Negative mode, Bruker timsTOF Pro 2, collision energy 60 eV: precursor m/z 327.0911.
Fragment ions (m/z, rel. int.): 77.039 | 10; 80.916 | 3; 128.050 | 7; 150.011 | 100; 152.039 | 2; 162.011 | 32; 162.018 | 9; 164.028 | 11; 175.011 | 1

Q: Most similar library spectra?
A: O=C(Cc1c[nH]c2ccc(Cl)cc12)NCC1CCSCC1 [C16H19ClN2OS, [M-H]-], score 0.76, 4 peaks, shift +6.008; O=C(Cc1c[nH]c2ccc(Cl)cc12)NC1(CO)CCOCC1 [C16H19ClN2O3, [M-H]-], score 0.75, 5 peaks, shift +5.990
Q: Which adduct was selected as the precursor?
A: [M-H]-
Q: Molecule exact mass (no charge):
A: 328.0979
Q: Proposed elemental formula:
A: C18H17ClN2O2
Q: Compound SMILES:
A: Clc1ccc2[nH]cc(CC(=O)NC(CO)c3ccccc3)c2c1
